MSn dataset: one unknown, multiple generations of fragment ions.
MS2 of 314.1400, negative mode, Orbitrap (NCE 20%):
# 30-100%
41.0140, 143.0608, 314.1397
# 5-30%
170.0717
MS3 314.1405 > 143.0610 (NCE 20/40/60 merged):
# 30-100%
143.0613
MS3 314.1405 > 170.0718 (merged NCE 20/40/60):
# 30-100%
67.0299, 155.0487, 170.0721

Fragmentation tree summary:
C19H16N5- -(C10H9N3)-> C9H7N2-
C19H16N5- -(C9H8N2)-> C10H8N3-
Question: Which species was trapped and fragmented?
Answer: [M-H]-
Question: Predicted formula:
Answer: C19H17N5
Question: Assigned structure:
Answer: CC(N=C(NC#N)Nc1cccc2ncccc12)c1ccccc1
